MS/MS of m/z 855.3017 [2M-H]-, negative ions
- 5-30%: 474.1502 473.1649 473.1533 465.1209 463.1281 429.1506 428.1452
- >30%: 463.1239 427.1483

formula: C18H28N4O4S2
instrument: Bruker timsTOF Pro 2
collision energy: 20 eV
ccs: 278.0
